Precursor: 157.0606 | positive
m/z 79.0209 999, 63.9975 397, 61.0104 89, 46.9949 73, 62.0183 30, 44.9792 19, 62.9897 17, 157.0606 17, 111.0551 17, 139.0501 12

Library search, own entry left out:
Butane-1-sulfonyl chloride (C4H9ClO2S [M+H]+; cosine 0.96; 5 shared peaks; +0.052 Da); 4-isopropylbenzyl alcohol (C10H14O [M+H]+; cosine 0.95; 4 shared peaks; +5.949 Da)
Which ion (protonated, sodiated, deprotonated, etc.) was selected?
[M+H]+
MolecularFormula:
C6H8N2O3
Note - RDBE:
4
Give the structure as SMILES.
Cn1cc(C(O)C(=O)O)cn1
Instrument:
Orbitrap ID-X
Which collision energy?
NCE 20/30/60 merged
